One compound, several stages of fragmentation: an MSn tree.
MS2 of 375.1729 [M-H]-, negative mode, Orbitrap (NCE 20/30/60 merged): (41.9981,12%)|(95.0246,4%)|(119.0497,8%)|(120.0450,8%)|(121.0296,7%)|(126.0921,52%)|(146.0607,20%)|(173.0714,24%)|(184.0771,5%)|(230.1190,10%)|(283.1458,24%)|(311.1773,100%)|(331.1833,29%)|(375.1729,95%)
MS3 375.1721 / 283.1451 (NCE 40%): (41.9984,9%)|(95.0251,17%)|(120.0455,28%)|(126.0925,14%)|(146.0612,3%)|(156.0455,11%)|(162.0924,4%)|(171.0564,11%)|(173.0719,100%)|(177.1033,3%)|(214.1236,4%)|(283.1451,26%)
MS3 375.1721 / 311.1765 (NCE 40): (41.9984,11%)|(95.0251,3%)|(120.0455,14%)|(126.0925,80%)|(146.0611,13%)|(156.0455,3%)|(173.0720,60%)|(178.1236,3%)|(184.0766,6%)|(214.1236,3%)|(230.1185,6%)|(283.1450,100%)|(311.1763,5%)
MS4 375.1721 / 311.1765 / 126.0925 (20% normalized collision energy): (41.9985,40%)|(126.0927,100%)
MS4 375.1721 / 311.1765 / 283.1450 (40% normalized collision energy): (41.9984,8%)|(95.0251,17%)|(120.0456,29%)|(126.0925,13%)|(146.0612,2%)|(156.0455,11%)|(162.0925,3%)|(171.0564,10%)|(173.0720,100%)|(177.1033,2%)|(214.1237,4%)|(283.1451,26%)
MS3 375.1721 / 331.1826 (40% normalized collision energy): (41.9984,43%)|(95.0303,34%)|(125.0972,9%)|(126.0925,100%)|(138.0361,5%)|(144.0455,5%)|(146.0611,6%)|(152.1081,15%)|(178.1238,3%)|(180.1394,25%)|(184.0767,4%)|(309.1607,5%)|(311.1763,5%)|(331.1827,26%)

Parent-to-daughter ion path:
C20H24FN2O4-, minus C3H5FO2 gives C17H19N2O2-
C20H24FN2O4-, minus CHFO2 gives C19H23N2O2-, minus C12H11NO gives C7H12NO-
C20H24FN2O4-, minus CHFO2 gives C19H23N2O2-, minus C2H4 gives C17H19N2O2-
C20H24FN2O4-, minus CO2 gives C19H24FN2O2-
FORMULA: C20H25FN2O4
SMILES: O=C(O)c1ccc(C(=O)N2CCC(NC(=O)C3CCCCC3)CC2)c(F)c1
